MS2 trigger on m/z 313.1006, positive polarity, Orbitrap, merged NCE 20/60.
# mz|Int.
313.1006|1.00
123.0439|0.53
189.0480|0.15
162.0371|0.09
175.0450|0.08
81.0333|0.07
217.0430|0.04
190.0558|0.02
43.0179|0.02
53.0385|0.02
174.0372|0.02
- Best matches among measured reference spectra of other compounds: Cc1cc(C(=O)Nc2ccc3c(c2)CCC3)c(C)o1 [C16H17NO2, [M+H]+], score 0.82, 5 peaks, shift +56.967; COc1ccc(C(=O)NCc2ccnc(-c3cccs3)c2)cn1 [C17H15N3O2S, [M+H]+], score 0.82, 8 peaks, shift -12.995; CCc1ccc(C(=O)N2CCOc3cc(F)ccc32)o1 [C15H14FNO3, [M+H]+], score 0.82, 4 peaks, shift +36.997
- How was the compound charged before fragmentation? [M+H]+
- Formula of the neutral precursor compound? C17H16N2O2S
- Formula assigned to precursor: C17H17N2O2S+
- Assign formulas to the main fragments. 189.0480 C10H9N2S+, 175.0450 C10H9NS+, 162.0371 C9H8NS+, 123.0439 C7H7O2+, 81.0333 C5H5O+
- 2D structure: Cc1cc(C(=O)NCc2ccnc(-c3ccsc3)c2)c(C)o1
